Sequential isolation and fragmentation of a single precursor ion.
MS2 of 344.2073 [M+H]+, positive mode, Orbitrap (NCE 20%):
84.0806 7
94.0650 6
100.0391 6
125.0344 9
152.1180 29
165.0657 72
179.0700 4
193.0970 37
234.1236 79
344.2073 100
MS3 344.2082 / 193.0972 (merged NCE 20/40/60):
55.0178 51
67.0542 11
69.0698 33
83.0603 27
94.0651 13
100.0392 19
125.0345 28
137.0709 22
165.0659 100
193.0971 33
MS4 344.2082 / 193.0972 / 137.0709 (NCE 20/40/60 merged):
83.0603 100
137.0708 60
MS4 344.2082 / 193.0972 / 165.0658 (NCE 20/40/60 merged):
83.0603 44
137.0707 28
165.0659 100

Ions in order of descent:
C18H26N5O2+, minus C8H13N3 gives C10H13N2O2+, minus C3H4O gives C7H9N2O+
C18H26N5O2+, minus C8H13N3 gives C10H13N2O2+, minus C2H4 gives C8H9N2O2+
1. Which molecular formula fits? C18H25N5O2
2. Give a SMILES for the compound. O=C(CCc1nc(C2CCCC2)no1)N1CCC(n2cccn2)CC1
